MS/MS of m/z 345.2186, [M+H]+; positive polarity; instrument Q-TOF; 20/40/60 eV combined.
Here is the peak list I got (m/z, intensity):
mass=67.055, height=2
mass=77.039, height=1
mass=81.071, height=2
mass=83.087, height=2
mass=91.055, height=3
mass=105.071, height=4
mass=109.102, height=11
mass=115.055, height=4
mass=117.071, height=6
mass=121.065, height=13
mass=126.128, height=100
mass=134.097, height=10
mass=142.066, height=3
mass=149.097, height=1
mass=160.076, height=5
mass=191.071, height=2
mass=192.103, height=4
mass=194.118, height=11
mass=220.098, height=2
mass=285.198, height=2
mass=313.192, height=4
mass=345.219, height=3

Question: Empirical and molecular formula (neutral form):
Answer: C20H28N2O3
Question: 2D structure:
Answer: N(C(=O)NCC(C)(C(=O)OC)c1ccccc1)C1CC12CCCCC2
